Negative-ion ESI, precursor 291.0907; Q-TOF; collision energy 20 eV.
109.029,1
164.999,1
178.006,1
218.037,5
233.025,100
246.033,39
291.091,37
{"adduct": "[M-H]-", "neutral_mass": "292.0979", "formula": "C15H17ClN2O2", "precursor_ion": "C15H16ClN2O2-", "fragments": "246.033 C13H9ClNO2-, 233.025 C12H8ClNO2-, 218.037 C12H9ClNO-", "smiles": "CN(C)CC(NC(=O)c1ccoc1)c1ccc(Cl)cc1"}
